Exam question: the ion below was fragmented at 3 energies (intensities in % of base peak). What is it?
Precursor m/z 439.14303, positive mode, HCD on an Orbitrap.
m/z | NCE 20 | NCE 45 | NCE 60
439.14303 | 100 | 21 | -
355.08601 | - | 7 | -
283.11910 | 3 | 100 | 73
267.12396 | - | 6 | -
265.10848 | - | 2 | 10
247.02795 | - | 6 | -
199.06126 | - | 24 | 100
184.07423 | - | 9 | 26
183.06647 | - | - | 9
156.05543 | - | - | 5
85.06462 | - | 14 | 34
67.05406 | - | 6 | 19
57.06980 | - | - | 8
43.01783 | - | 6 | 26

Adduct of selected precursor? [M+H]+
Fragment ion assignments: 85.06462 C5H9O+; 67.05406 C5H7+; 43.01783 C2H3O+
Which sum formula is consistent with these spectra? C22H22N4O4S
Identify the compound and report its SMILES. COc1ccc(S(=O)(=O)c2c(N)n(CC3CCCO3)c3nc4ccccc4nc23)cc1
